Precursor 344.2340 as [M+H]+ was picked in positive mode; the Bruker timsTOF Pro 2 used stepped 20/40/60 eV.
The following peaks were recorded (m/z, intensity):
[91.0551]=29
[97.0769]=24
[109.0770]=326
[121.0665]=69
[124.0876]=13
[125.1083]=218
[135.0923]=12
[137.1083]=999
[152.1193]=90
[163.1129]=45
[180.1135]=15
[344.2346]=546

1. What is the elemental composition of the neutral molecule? C20H29N3O2
2. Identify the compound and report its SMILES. CCn1nc(C)c(CNC(=O)C(C)(C)Cc2ccccc2OC)c1C
